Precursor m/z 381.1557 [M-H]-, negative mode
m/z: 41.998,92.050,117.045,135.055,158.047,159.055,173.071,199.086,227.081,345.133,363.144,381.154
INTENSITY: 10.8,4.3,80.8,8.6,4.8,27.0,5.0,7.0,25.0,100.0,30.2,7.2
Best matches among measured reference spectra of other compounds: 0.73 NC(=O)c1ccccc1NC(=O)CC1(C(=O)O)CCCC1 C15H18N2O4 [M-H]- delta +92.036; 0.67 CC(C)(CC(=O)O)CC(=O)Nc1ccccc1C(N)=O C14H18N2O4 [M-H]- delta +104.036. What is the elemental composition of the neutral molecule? C20H22N4O4. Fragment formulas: 363.144 C20H19N4O3-, 159.055 C9H7N2O-, 117.045 C7H5N2-. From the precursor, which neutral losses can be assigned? H2O (water) to 363.144. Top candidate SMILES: NC(=O)c1ccccc1NC(=O)CCCCC(=O)Nc1ccccc1C(N)=O. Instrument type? Orbitrap ID-X. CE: merged NCE 15/20/60.
